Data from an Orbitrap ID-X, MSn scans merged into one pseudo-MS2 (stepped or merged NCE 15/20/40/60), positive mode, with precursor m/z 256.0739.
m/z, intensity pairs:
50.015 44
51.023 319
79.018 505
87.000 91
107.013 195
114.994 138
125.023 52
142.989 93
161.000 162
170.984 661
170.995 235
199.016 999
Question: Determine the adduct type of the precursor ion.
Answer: [M+H]+
Question: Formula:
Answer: C12H14ClNO3
Question: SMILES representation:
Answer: CCOc1cc(C(=O)NC2CC2)cc(Cl)c1O
